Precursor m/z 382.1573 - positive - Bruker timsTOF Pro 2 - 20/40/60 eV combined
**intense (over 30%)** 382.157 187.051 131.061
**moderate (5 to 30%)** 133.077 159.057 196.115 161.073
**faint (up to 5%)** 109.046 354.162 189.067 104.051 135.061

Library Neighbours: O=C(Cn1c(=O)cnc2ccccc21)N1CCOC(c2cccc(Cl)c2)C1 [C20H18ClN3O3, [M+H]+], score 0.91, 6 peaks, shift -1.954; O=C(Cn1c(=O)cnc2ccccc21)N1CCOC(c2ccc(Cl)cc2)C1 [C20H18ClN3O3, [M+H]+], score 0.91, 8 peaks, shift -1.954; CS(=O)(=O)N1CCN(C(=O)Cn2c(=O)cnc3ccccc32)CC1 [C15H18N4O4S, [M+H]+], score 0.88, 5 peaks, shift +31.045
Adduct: [M+H]+
Formula: C21H20FN3O3
Diagnostic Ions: 109.046 = fluorobenzyl
Groups: amide, benzene ring, morpholine, aryl fluoride
Smiles: CC1C(c2cccc(F)c2)OCCN1C(=O)Cn1c(=O)cnc2ccccc21
Name: rac-1-{2-[(2R,3R)-2-(3-fluorophenyl)-3-methylmorpholin-4-yl]-2-oxoethyl}-1,2-dihydroquinoxalin-2-one
